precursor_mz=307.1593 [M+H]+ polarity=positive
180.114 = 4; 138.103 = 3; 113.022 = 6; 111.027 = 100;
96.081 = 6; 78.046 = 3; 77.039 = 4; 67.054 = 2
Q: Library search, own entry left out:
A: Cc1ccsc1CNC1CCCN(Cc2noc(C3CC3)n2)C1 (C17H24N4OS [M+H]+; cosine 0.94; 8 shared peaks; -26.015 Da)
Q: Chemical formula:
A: C15H22N4OS
Q: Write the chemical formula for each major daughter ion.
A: 180.114 C9H14N3O+, 138.103 C7H12N3+, 111.027 C6H7S+, 96.081 C6H10N+, 77.039 C6H5+
Q: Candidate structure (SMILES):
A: Cc1nc(CN2CCCC(NCc3ccc(C)s3)C2)no1
Q: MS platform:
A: Bruker timsTOF Pro 2
Q: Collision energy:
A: 40 eV
Q: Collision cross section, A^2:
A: 170.4
